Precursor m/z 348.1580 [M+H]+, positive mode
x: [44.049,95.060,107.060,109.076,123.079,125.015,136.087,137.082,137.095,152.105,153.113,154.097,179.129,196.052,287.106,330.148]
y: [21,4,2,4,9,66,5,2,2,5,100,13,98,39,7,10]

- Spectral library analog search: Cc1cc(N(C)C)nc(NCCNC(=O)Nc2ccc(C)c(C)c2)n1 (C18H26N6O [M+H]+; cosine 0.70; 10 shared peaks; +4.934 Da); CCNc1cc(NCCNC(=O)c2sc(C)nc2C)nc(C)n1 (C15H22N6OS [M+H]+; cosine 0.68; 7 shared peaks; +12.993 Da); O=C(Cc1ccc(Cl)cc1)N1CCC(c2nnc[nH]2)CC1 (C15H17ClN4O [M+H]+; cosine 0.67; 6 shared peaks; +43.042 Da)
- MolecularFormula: C17H22ClN5O
- What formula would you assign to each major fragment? 179.129 C9H15N4+, 153.113 C7H13N4+, 125.015 C7H6Cl+
- Which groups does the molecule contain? amide; benzene ring; pyrimidine; aryl chloride
- Putative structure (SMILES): c1cc(CC(=O)NCCNc2nc(C)cc(N(C)C)n2)ccc1Cl
- MS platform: Orbitrap ID-X
- Collision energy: NCE 60%
